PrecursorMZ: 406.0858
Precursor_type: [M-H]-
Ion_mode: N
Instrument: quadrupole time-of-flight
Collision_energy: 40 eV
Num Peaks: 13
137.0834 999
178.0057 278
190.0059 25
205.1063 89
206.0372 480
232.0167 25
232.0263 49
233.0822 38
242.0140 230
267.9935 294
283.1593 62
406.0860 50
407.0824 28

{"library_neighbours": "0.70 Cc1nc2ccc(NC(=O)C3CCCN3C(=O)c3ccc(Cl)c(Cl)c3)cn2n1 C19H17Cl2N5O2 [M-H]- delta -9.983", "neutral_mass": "407.0916", "candidate_formulas": "C18H19Cl2N5O2 (+3.7 ppm), C9H20ClF5N5O3P (+4.5 ppm), C13H28Cl2N3O3PS (-8.7 ppm), C19H13F4N3O3 (+9.3 ppm); 198 CHNOPSFCl formulas within 10 ppm", "formula": "C18H19Cl2N5O2", "fragments": "267.9935 C12H8Cl2NO2-, 242.0140 C11H10Cl2NO-, 206.0372 C11H9ClNO-, 178.0057 C9H5ClNO-, 137.0834 C6H9N4-", "smiles": "O=C(Nc1nnc2n1CCCC2)C1CCCN1C(=O)c1cc(Cl)cc(Cl)c1"}
